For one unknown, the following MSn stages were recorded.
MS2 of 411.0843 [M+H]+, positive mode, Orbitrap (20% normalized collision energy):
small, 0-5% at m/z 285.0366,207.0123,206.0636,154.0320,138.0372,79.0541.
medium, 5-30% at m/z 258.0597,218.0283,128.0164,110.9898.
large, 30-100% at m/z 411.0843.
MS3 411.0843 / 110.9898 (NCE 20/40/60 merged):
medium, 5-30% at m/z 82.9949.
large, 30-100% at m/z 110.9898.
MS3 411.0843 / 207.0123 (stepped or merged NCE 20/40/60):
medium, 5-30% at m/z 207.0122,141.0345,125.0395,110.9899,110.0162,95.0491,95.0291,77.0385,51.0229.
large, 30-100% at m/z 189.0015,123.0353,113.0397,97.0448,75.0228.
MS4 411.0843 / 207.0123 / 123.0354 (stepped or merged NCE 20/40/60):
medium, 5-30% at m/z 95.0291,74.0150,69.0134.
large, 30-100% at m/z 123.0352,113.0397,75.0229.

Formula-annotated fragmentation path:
C18H20FN2O4S2+, minus C13H17FN2O3S gives C5H3OS+
{"formula": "C18H19FN2O4S2", "smiles": "COc1ccc(F)cc1S(=O)(=O)N1CC2CC1CC2NC(=O)c1cccs1"}
